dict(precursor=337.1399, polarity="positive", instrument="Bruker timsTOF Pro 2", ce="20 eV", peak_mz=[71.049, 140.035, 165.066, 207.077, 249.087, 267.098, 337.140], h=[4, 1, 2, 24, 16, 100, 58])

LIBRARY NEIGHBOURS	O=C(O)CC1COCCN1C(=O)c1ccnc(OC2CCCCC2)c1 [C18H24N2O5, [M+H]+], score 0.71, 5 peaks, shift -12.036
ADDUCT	[M+H]+
CANDIDATE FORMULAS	C11H23F3N2O4S (-1.3 ppm), C16H20N2O6 (+1.4 ppm), C19H19F3O2 (-3.2 ppm), C11H21ClF4N4O (-4.1 ppm); 63 CHNOPSFCl formulas within 10 ppm
FORMULA	C16H20N2O6
FRAGMENTS	267.098 C12H15N2O5+; 249.087 C12H13N2O4+; 207.077 C10H11N2O3+
GROUPS	carboxylic acid; amide; pyridine; morpholine
SMILES	O=C(O)CC1COCCN1C(=O)c1ccnc(OC2CCOC2)c1
